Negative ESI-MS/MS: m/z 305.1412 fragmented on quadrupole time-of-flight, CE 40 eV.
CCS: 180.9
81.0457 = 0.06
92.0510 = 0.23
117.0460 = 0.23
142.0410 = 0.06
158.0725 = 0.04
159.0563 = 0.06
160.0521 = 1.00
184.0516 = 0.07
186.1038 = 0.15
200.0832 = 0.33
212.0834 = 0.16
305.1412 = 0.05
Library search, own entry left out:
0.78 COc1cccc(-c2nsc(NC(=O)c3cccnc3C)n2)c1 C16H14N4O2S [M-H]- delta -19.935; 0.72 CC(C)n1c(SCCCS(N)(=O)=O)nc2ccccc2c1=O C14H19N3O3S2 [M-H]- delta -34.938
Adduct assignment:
[M-H]-
Based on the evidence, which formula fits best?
C18H18N4O
Give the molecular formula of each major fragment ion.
200.0832 C11H10N3O-, 160.0521 C8H6N3O-, 117.0460 C7H5N2-
Functional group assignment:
aniline nitrogen; benzene ring; pyrrolidine; pyrimidine
Please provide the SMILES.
O=c1[nH]c(NC2CCN(c3ccccc3)C2)nc2ccccc12
